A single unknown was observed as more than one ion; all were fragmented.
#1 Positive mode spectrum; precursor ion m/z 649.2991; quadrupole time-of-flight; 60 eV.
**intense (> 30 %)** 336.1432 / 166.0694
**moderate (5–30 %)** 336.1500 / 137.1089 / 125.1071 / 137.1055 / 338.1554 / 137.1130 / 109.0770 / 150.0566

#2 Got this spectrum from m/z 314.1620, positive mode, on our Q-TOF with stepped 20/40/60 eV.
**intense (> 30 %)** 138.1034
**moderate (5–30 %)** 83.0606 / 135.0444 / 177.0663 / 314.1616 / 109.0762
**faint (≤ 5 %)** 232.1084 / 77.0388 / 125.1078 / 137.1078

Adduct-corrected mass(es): 313.1549 from 649.2991 as [2M+Na]+, 313.1547 from 314.1620 as [M+H]+.
{"formula": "C16H19N5O2", "fragments": "from the [2M+Na]+ precursor, 336.1432 C16H19N5NaO2+; 109.0770 C6H9N2+", "smiles": "COc1ccc(-c2nnc(CNCCn3cc(C)cn3)o2)cc1"}
